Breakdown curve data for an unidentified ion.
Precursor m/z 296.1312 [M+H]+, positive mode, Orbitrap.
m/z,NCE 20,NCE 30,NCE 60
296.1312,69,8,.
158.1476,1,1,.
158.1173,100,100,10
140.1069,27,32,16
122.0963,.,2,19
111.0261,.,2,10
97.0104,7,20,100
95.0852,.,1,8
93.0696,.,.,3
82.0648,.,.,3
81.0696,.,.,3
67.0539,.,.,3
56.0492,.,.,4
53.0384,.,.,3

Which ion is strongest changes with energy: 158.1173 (C8H16NO2+) at the low end, 97.0104 (C5H5S+) at the high end.
Q: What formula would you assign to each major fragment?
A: 158.1173 C8H16NO2+; 140.1069 C8H14NO+; 122.0963 C8H12N+; 97.0104 C5H5S+
Q: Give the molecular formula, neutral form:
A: C15H21NO3S
Q: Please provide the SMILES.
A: O=C(O)CCC1CCN(C(=O)CCc2cccs2)CC1
